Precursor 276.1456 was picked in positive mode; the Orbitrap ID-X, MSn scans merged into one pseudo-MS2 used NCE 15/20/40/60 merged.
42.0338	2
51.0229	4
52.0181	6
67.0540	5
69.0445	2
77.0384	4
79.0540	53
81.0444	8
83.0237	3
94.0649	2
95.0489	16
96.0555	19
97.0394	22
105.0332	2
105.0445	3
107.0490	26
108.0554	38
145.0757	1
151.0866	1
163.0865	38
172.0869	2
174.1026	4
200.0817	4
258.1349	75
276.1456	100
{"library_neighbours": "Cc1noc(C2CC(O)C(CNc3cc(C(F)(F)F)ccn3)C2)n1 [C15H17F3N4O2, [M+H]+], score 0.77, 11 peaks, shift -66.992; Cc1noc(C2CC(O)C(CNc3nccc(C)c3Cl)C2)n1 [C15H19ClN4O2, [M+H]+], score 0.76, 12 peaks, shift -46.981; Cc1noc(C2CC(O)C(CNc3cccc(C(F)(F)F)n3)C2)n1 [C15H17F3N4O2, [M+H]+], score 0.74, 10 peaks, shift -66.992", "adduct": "[M+H]+", "candidate_formulas": "C13H17N5O2 (+0.4 ppm), C13H25NOS2 (+2.1 ppm), C10H21ClF3N3 (+2.6 ppm), C8H18ClN9 (+3.5 ppm), C10H18FN5O3 (-3.8 ppm); 6 CHNOPSFCl formulas within 5 ppm", "formula": "C13H17N5O2", "rdbe": "8", "smiles": "Cc1noc(C2CC(O)C(CNc3cnccn3)C2)n1"}
